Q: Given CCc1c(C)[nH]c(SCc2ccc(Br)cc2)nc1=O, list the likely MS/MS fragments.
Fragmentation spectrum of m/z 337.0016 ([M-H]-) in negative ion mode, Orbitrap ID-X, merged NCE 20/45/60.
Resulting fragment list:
mz,intensity
41.998,12
57.975,16
78.918,32
137.071,20
167.027,20
168.035,13
224.094,3
303.013,20
304.021,3
337.001,100
